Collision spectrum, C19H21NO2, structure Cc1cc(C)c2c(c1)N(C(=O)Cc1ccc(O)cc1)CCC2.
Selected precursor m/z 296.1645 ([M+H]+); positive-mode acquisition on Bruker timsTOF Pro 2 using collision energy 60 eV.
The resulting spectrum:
77.040:22[C6H5+] 79.055:11[C6H7+] 91.055:7[C7H7+] 103.055:4[C8H7+] 105.071:17[C8H9+] 107.050:67[C7H7O+] 107.086:5[C8H11+] 119.074:6[C8H9N+] 132.081:9[C9H10N+] 134.097:100[C9H12N+] 146.097:20[C10H12N+] 147.105:16[C10H13N+]
